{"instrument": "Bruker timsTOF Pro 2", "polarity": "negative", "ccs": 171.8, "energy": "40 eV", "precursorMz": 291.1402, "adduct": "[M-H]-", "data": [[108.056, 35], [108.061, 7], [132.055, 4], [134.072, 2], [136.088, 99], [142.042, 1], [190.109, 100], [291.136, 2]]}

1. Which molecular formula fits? C13H20N6S
2. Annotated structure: CC(C)c1nsc(NCCc2nnc3n2CCCC3)n1
